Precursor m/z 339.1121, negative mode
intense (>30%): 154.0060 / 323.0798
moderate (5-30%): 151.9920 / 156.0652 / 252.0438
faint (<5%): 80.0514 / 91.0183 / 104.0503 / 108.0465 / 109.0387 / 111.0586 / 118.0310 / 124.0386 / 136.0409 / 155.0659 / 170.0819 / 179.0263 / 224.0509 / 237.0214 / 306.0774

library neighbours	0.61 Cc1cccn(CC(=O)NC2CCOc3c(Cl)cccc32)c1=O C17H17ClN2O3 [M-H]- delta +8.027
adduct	[M-H]-
formula	C16H21ClN2O4
fragments	323.0798 C15H16ClN2O4-; 252.0438 C12H11ClNO3-; 224.0509 C11H11ClNO2-; 154.0060 C7H5ClNO-; 151.9920 C7H3ClNO-; 136.0409 C7H6NO2-; 108.0465 C6H6NO-
smiles	COCCN1CC(C(=O)NCc2ccc(OC)c(Cl)c2)CC1=O
instrument	Bruker timsTOF Pro 2
collision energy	40 eV
ccs	187.0
